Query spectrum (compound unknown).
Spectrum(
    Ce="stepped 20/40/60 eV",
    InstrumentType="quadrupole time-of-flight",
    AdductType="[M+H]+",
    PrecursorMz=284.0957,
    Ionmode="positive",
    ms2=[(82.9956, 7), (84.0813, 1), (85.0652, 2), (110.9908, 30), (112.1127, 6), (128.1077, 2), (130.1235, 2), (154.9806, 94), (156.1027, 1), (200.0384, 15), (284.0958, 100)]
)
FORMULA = C13H17NO4S
GROUPS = carboxylic acid; amide; thiophene
SMILES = CCN(CC1CCCO1)C(=O)c1ccc(C(=O)O)s1
